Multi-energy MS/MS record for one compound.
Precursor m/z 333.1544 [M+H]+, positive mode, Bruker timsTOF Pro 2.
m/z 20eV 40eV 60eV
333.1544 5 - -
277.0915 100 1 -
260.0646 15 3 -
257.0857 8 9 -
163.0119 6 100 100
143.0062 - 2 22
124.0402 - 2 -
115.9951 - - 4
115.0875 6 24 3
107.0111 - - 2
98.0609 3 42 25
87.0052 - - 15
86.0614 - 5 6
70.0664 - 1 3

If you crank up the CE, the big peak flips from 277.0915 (C10H12F3N4O2+) to 163.0119 (C5H2F3N2O+).
{"fragments": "277.0915 C10H12F3N4O2+, 260.0646 C10H9F3N3O2+, 163.0119 C5H2F3N2O+, 115.0875 C5H11N2O+, 98.0609 C5H8NO+", "formula": "C14H19F3N4O2", "smiles": "C1CC(C(N)=O)CN1C(=O)c1cnn(C(C)(C)C)c1C(F)(F)F", "name": "1-[1-tert-butyl-5-(trifluoromethyl)-1H-pyrazole-4-carbonyl]pyrrolidine-3-carboxamide"}
